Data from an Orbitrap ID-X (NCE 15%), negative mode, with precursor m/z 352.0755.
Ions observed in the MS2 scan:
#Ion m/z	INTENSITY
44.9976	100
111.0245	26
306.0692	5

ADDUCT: [M+HCOO]-
FORMULA: C16H15ClFNO2
FRAGMENTS: 306.0692 C16H14ClFNO2-
NEUTRAL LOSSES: CH2O2 (formic acid from the adduct) to 306.0692
RDBE: 9
SMILES: O=C(Cc1ccc(Cl)cc1)NCCOc1ccc(F)cc1
